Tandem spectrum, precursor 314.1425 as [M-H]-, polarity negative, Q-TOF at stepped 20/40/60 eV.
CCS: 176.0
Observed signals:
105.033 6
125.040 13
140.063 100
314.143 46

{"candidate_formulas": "C16H18FN5O (+0.8 ppm), C13H19F2N5O2 (-2.9 ppm), C18H21NO4 (+8.6 ppm); 33 CHNOPSFCl formulas within 10 ppm", "formula": "C16H18FN5O", "precursor_ion": "C16H17FN5O-", "groups": "lactam; pyridine; pyrimidine; aryl fluoride", "smiles": "CCc1ncnc(NC2CC(=O)N(C)C2c2cccnc2)c1F"}
